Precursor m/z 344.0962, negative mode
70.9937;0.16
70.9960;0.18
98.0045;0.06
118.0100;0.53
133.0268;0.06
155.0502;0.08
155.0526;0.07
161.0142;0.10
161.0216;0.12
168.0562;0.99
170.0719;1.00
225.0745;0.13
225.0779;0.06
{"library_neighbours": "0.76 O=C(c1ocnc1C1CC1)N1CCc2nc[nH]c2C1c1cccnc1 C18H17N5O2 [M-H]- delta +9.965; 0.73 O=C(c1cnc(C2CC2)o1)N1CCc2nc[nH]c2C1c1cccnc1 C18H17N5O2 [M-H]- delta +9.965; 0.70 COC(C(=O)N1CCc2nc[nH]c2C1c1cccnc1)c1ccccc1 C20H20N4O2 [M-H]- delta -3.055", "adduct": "[M-H]-", "formula": "C16H13F2N5O2", "precursor_ion": "C16H12F2N5O2-", "fragments": "170.0719 C10H8N3-; 168.0562 C10H6N3-; 98.0045 C4HFNO-", "smiles": "O=C(c1ocnc1C(F)F)N1CCc2nc[nH]c2C1c1cccnc1", "instrument": "Bruker timsTOF Pro 2", "collision_energy": "40 eV", "ccs": "175.6"}
